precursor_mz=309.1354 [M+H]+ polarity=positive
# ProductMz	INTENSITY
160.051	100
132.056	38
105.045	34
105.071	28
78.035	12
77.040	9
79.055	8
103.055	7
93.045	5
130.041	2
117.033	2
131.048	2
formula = C17H16N4O2
groups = amide, benzene ring, pyrazole, pyrimidine
smiles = Cc1ccn2ncc(C(=O)NCc3ccc4c(c3)COC4)c2n1
name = N-[(1,3-dihydro-2-benzofuran-5-yl)methyl]-5-methylpyrazolo[1,5-a]pyrimidine-3-carboxamide
instrument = Bruker timsTOF Pro 2
collision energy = 60 eV
ccs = 178.2
